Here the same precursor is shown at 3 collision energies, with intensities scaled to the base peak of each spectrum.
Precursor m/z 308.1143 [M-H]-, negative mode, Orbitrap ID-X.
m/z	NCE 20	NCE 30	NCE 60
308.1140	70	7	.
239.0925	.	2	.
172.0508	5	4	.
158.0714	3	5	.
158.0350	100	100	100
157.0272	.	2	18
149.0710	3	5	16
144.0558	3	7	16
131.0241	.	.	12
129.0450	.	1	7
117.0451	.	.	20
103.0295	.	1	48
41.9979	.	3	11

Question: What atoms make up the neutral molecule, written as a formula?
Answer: C16H15N5O2
Question: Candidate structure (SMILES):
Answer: COc1cc(N2CCN(c3ccc(C#N)cn3)CC2=O)ccn1
